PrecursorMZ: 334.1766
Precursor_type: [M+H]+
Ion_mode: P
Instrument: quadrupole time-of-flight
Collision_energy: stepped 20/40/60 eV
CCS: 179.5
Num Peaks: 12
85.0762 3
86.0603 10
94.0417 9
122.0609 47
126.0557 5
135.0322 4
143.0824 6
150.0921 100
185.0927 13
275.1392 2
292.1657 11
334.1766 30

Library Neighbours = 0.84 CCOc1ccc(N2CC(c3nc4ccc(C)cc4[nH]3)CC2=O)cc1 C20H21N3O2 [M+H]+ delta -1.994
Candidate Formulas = C17H23N3O4 (+1.4 ppm), C15H28NO5P (-3.6 ppm), C11H24N7O3P (+4.5 ppm), C8H22F3N9S (+6.7 ppm), C12H21F2N7O2 (-9.5 ppm); 31 CHNOPSFCl formulas within 10 ppm
Formula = C17H23N3O4
Neutral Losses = C2H2O (ketene) to 292.1657
Smiles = CCOc1ccc(N2CC(C(=O)NCCNC(C)=O)CC2=O)cc1
